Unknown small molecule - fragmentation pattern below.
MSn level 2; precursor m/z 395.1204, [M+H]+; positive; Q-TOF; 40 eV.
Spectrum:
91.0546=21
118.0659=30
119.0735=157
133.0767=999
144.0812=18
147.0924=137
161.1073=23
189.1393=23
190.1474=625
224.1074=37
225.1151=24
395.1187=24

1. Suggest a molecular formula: C19H23ClN2O3S
2. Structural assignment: CCCCN1Cc2cccc(NS(=O)(=O)c3cc(OC)ccc3Cl)c2C1
